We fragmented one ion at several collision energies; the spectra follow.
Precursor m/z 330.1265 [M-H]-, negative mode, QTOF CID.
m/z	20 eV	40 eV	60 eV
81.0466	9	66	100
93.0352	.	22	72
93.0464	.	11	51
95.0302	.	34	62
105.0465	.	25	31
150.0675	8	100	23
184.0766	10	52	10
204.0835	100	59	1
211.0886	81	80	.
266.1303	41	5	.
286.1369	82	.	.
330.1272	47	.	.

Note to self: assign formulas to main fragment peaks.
286.1369 C16H17FN3O-; 266.1303 C16H16N3O-; 204.0835 C12H11FNO-; 184.0766 C12H10NO-; 150.0675 C7H8N3O-; 95.0302 C6H4F-
State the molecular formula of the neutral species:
C17H18FN3O3
Elucidated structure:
c1cccc(F)c1C1CCN(C(=O)c2c(C(=O)O)cnn2C)CC1
